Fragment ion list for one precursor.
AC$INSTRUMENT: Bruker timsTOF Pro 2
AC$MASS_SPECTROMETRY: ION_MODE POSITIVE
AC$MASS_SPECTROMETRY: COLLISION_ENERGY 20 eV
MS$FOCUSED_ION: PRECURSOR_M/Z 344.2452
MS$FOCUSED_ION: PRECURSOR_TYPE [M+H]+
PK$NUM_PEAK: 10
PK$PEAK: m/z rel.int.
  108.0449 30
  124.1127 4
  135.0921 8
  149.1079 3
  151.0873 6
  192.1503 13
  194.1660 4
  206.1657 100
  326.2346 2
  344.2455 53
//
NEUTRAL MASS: 343.2372
PRECURSOR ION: C19H30N5O+
FRAGMENTS: 206.1657 C12H20N3+, 194.1660 C11H20N3+, 192.1503 C11H18N3+, 151.0873 C8H11N2O+, 149.1079 C9H13N2+, 135.0921 C8H11N2+, 124.1127 C8H14N+, 108.0449 C6H6NO+
FORMULA: C19H29N5O
RDBE: 8
GROUPS: amide, tertiary amine, piperidine, pyrazole
SMILES: c1c[nH]c(C)c1C(=O)N(C)CC1CCCN(CC)C1c1cnn(C)c1
